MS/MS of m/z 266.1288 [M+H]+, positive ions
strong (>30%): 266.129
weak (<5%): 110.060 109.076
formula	C16H15N3O
smiles	Cc1ccncc1NC(=O)C(C)c1cccc(C#N)c1
instrument	Orbitrap ID-X
collision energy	NCE 20%
